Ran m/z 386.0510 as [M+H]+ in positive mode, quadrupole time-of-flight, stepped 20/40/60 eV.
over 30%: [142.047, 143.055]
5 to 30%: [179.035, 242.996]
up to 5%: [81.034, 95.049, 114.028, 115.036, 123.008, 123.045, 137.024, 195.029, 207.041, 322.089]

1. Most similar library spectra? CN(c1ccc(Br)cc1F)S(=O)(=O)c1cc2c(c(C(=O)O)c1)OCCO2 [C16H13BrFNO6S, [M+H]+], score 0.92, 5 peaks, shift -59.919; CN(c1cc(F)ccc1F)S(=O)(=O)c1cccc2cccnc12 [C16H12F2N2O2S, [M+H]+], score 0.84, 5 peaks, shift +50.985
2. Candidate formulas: C16H13F2NO6S (+1.5 ppm), C21H17Cl2NS (-5.6 ppm), C22H6F3N3O (-6.7 ppm), C9H5F6N9O2 (-8.6 ppm); 180 CHNOPSFCl formulas within 10 ppm
3. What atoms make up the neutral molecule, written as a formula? C16H13F2NO6S
4. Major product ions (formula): 242.996 C9H7O6S+, 142.047 C7H6F2N+
5. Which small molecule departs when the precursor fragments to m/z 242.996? C7H7F2N
6. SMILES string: CN(c1ccc(F)c(F)c1)S(=O)(=O)c1cc2c(c(C(=O)O)c1)OCCO2
